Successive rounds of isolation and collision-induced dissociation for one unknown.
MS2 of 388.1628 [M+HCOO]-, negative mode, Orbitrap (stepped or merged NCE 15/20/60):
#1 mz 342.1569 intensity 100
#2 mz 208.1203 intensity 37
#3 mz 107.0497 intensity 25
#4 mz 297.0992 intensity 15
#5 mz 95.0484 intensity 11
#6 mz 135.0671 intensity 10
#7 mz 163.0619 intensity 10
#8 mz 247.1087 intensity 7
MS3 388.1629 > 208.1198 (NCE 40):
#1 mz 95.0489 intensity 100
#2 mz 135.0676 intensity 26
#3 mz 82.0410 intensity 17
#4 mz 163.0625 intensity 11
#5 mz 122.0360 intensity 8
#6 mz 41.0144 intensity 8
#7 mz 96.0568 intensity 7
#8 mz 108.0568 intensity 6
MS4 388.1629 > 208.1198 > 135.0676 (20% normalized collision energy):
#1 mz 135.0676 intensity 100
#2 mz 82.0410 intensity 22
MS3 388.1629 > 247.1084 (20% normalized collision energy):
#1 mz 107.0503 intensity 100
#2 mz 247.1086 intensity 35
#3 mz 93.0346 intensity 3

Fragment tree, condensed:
C18H22N5O5- -(C9H8O4)-> C9H14N5O- -(C3H7NO)-> C6H7N4-
C18H22N5O5- -(C5H7N3O2)-> C13H15N2O3-
1. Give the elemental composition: C17H21N5O3
2. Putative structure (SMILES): Cc1nnc2n1CC(C(=O)N(C)C)N(C(=O)Cc1cccc(O)c1)C2
